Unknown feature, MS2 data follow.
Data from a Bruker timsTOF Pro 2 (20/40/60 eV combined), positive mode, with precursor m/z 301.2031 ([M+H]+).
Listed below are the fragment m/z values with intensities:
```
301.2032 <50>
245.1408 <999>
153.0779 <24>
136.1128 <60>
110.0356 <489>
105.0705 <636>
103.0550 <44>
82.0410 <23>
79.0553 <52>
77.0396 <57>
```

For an [M+H]+ ion, the uncharged species has mass 301.2031 - 1.0073 = 300.1958 Da.
Entry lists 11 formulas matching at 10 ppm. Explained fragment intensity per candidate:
C14H25FN4O2 -1.1 ppm, 51%
C9H26ClFN8 +1.7 ppm, 63%
C17H24N4O +2.7 ppm, 94%
C17H32S2 +4.3 ppm, 43%
C14H28N4OS -8.5 ppm, 51%
Best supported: C17H24N4O, mass error +2.7 ppm, RDBE 8.
Key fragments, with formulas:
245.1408 C13H17N4O+, loss of butene (C4H8)
136.1128 C9H14N+, loss of C8H11N3O
110.0356 C4H4N3O+, loss of C13H21N
105.0705 C8H9+, loss of C9H16N4O
103.0550 C8H7+, loss of C9H18N4O
79.0553 C6H7+, loss of C11H18N4O
77.0396 C6H5+, loss of C11H20N4O; phenyl
The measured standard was 3-(1-tert-butyl-1H-pyrazol-4-yl)-1-methyl-1-[(2-methylphenyl)methyl]urea (C17H24N4O), SMILES Cc1ccccc1CN(C)C(=O)Nc1cnn(C(C)(C)C)c1.
